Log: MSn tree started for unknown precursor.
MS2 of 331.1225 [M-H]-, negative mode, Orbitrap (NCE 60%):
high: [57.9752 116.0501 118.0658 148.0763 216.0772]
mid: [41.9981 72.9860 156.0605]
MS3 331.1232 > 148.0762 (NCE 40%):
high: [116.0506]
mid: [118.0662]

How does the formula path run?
C16H19N4O2S- -(C7H9N3OS)-> C9H10NO-
Question: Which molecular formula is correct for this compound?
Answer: C16H20N4O2S
Question: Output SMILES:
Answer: O=C(Nc1nnc(CCCC)s1)N1CC(CO)c2ccccc21
